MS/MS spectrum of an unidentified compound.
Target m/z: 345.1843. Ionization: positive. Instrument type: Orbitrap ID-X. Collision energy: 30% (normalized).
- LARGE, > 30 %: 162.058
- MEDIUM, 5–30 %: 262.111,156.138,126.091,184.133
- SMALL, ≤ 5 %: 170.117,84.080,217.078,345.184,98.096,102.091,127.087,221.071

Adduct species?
[M+H]+
Proposed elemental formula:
C16H28N2O4S
Structure, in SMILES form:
O=S(C)(=O)N1CCCCC1C(=O)N1CCC(C2CCOCC2)C1
